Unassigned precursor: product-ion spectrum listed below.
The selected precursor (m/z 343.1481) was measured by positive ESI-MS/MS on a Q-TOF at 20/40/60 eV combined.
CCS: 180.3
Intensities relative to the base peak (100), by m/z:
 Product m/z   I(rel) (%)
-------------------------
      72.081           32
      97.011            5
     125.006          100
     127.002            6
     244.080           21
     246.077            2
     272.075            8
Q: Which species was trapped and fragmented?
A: [M+H]+
Q: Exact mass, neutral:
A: 342.1402
Q: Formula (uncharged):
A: C19H22N2O2S
Q: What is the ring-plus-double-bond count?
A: 10
Q: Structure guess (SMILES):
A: Cc1ccsc1C(=O)NC(Cc1ccccc1)C(=O)N1CCCC1
